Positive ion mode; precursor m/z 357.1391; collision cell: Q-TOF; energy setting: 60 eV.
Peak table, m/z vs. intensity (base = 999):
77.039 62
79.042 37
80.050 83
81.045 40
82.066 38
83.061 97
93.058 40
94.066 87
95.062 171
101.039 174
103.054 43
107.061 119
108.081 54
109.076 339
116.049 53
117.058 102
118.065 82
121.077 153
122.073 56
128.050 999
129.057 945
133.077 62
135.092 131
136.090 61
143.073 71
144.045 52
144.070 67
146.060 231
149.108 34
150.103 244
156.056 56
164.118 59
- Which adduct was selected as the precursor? [M+H]+
- State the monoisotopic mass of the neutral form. 356.1307
- Write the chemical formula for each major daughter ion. 129.057 C9H7N+, 128.050 C9H6N+, 109.076 C6H9N2+
- Based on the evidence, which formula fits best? C18H20N4O2S
- Any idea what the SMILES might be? c1cncc2cccc(S(=O)(=O)N3CCCCC3c3ccnn3C)c12
